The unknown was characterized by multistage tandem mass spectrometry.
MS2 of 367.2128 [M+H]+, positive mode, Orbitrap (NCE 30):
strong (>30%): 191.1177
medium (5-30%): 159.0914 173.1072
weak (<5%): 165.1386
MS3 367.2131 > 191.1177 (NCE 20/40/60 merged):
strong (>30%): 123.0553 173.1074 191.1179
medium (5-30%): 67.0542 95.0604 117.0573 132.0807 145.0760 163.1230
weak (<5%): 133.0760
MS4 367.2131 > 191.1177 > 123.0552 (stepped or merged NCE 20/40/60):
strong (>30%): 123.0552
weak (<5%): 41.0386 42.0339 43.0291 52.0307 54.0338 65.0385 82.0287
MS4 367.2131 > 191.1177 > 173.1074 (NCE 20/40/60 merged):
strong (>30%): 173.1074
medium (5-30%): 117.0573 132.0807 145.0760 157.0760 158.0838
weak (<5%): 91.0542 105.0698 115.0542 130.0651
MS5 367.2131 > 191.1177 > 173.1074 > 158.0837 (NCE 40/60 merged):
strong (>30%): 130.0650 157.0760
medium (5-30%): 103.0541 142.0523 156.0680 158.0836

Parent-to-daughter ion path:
C21H27N4O2+ -(C10H12N2O)-> C11H15N2O+ -(C5H8)-> C6H7N2O+
C21H27N4O2+ -(C10H12N2O)-> C11H15N2O+ -(H2O)-> C11H13N2+ -(CH3)-> C10H10N2+
- Assigned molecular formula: C21H26N4O2
- Write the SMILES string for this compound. Cn1cc(C(=O)NCCC2C(=O)Nc3ccccc32)c(C2CCCCC2)n1
